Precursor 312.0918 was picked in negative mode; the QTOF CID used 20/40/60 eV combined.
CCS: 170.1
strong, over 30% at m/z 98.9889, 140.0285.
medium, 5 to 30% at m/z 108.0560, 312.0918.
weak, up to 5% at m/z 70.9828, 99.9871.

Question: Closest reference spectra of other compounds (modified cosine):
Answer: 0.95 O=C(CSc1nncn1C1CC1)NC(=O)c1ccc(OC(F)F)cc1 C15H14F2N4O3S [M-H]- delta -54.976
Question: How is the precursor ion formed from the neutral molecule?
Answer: [M-H]-
Question: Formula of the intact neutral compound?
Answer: C15H15N5OS
Question: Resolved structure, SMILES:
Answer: N#Cc1ccccc1NC(=O)CCSc1nncn1C1CC1
